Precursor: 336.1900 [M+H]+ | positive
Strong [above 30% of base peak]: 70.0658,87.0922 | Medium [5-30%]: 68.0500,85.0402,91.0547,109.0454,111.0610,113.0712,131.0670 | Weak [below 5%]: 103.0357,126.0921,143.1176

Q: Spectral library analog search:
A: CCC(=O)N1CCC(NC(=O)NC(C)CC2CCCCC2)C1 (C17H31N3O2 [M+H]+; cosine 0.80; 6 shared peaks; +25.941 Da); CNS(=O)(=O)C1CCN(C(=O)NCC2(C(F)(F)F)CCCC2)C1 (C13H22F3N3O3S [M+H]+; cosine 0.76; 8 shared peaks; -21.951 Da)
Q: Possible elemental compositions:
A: C12H25F4N3O3 (-1.4 ppm), C15H24F3N3O2 (+2.0 ppm), C12H26ClN7O2 (-2.8 ppm), C10H22F5N7 (-8.8 ppm); 28 CHNOPSFCl formulas within 10 ppm
Q: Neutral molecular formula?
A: C15H24F3N3O2
Q: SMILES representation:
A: CCC(=O)N1CCC(NC(=O)NC2CCCC(C(F)(F)F)C2)C1
Q: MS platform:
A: Bruker timsTOF Pro 2
Q: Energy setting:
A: 60 eV
Q: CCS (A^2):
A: 179.9
